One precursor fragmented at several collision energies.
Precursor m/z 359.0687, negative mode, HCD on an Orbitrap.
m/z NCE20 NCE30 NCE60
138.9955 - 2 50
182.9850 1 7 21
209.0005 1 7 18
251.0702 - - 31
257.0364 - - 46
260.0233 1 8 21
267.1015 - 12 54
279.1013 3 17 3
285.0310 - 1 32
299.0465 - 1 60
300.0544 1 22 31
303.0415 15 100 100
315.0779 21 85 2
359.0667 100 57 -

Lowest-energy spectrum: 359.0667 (C19H16ClO5-) on top. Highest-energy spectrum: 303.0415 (C16H12ClO4-) on top.
Precursor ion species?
[M-H]-
Formula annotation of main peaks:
315.0779 C18H16ClO3-; 303.0415 C16H12ClO4-; 300.0544 C17H13ClO3-; 299.0465 C17H12ClO3-; 285.0310 C16H10ClO3-; 279.1013 C18H15O3-; 267.1015 C17H15O3-; 260.0233 C14H9ClO3-
What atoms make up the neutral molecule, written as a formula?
C19H17ClO5
How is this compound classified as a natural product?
Polyketides; Aromatic polyketides; Depsidones
Structural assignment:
CC=C(C)c1cc(O)c(C)c2c1Oc1cc(O)c(Cl)c(C)c1C(=O)O2
Compound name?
2-Chlorounguinol
Most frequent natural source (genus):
Aspergillus
